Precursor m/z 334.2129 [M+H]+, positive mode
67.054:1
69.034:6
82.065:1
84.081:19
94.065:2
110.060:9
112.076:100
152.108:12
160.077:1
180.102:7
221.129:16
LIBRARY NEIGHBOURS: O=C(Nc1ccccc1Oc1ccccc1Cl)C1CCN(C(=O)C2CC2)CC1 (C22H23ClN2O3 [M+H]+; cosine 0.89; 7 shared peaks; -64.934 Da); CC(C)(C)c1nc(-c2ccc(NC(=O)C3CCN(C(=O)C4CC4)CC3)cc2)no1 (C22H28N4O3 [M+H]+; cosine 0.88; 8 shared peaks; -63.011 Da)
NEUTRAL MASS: 333.2052
FORMULA: C18H27N3O3
DIAGNOSTIC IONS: 84.081 = tetrahydropyridinium (piperidine type)
RDBE: 7
SMILES: CN(C)C(CNC(=O)C1CCN(C(=O)C2CC2)CC1)c1ccco1
NAME: 1-cyclopropanecarbonyl-N-[2-(dimethylamino)-2-(furan-2-yl)ethyl]piperidine-4-carboxamide
INSTRUMENT: Bruker timsTOF Pro 2
COLLISION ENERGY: 40 eV
CCS: 171.9
